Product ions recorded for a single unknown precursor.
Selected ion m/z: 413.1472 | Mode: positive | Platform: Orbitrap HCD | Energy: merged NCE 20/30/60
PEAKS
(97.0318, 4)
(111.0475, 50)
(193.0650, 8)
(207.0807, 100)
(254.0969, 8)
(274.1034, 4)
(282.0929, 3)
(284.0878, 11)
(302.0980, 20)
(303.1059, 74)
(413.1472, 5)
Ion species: [M+H]+. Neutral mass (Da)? 412.1387. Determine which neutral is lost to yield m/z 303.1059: C6H5FN. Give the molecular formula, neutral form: C26H18F2N2O. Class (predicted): Anthracenes. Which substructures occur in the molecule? ketone; benzene ring; pyridine; aryl fluoride. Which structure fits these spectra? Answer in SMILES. c1cccc2c1C(=O)c1ccccc1C2(Cc1ccnc(F)c1)Cc1ccnc(F)c1.
